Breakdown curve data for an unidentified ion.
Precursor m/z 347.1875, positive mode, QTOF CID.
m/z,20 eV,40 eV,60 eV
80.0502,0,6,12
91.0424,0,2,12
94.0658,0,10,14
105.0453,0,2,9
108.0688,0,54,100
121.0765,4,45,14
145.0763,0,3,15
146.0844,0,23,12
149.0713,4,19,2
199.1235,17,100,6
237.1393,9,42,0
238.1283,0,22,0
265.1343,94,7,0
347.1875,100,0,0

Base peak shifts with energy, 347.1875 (C21H23N4O+) first, then 108.0688 (C6H8N2+) at the top of the ramp.
{"adduct": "[M+H]+", "formula": "C21H22N4O", "smiles": "Cn1cc(C2CC2C(=O)Nc2cc(CCc3ccccc3)ccn2)cn1"}
